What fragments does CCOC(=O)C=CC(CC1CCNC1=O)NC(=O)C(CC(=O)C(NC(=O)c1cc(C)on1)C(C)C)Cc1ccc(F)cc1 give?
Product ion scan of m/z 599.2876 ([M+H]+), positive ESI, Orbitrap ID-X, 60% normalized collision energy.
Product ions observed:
> 30 %: 109.045 | 5–30 %: 121.065 128.034 135.044 135.061 136.076 153.102 154.086 163.056 164.071 177.071 181.098
